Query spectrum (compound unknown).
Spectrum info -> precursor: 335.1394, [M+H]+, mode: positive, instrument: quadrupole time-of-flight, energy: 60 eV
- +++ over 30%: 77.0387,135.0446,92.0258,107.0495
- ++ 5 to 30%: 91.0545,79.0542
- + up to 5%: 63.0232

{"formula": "C20H18N2O3", "smiles": "c1(C(=O)Nc2cccn(Cc3ccccc3)c2=O)ccc(OC)cc1"}
